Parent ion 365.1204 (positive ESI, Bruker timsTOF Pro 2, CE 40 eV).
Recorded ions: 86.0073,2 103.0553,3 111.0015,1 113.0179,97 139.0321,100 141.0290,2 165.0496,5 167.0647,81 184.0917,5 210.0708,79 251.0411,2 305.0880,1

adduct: [M+H]+
fragments: 139.0321 C6H7N2S+, 103.0553 C8H7+
formula: C17H21ClN4OS
rdbe: 9
smiles: Cc1cc(CNC(=O)NC2CCN(c3nccs3)CC2)ccc1Cl
